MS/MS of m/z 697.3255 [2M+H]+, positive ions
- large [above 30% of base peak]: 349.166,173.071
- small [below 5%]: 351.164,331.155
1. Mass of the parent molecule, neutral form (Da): 348.1586
2. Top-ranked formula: C20H20N4O2
3. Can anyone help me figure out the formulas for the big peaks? 349.166 C20H21N4O2+, 173.071 C10H9N2O+
4. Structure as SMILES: Cc1nc2cc(C(=O)NC3CCN(c4ccccc4)C3=O)ccc2n1C
5. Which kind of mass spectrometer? Bruker timsTOF Pro 2
6. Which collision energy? 40 eV
7. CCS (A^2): 252.6
